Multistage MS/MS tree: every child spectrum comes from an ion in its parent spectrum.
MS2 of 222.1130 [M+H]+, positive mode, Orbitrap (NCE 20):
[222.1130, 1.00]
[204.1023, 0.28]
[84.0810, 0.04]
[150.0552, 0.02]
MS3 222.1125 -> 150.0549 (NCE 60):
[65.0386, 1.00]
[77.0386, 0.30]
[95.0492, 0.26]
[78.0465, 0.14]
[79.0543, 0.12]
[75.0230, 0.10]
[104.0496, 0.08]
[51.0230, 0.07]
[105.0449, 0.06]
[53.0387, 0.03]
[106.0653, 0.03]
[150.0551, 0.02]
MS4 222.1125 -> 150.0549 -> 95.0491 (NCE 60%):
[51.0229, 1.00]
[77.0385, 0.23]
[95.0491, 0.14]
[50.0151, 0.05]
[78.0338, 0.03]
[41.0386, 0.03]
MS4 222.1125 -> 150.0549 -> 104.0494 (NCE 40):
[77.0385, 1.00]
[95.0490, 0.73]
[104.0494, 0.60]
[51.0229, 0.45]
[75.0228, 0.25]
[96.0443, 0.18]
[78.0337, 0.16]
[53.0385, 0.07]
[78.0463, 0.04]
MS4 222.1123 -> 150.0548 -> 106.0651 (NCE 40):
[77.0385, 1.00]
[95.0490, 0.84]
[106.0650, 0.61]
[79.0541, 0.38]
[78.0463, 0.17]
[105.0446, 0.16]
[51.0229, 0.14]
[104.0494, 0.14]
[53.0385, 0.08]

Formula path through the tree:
C12H16NO3+ -(C4H8O)-> C8H8NO2+ -(C2HNO)-> C6H7O+
C12H16NO3+ -(C4H8O)-> C8H8NO2+ -(CH2O2)-> C7H6N+
C12H16NO3+ -(C4H8O)-> C8H8NO2+ -(CO2)-> C7H8N+
So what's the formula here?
C12H15NO3
Inferred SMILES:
O=C(O)c1ccc(N2CCC(O)CC2)cc1
